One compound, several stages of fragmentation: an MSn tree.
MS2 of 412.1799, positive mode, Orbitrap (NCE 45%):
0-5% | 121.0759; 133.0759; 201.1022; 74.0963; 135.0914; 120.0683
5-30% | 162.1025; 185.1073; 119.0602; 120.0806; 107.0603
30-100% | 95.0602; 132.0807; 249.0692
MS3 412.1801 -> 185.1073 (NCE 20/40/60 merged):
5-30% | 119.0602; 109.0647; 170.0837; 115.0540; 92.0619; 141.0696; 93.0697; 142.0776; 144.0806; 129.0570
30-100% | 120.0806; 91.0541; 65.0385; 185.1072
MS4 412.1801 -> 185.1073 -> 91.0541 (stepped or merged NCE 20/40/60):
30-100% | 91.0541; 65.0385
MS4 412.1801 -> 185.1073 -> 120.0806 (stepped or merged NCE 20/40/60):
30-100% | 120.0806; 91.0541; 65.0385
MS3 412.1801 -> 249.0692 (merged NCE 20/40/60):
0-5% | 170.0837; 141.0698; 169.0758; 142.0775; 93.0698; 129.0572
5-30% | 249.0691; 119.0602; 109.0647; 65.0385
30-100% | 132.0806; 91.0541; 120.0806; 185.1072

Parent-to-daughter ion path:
C21H26N5O2S+ -(C9H13N3O2S)-> C12H13N2+ -(C5H6N2)-> C7H7+
C21H26N5O2S+ -(C9H13N3O2S)-> C12H13N2+ -(C4H3N)-> C8H10N+
C21H26N5O2S+ -(C9H13N3)-> C12H13N2O2S+
How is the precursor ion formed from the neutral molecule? [M+H]+
What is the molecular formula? C21H25N5O2S
Structure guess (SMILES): Cc1ccc(-n2nc(C)c(S(=O)(=O)N3CCN(c4ccccn4)CC3)c2C)cc1
Which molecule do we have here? 1-{[3,5-DIMETHYL-1-(4-METHYLPHENYL)-1H-PYRAZOL-4-YL]SULFONYL}-4-(PYRIDIN-2-YL)PIPERAZINE
